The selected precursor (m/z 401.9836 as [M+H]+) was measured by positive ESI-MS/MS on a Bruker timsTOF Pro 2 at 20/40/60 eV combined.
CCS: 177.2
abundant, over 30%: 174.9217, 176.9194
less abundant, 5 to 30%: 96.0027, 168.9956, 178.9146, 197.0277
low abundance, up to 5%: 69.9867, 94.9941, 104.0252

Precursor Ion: C15H17BrNO3S2+
Fragments: 197.0277 C9H9O3S+; 174.9217 C5H4BrS+; 168.9956 C7H5O3S+; 96.0027 C5H4S+
Formula: C15H16BrNO3S2
Rdbe: 8
Smiles: CCS(=O)(=O)c1ccccc1C(=O)N(C)Cc1cc(Br)cs1
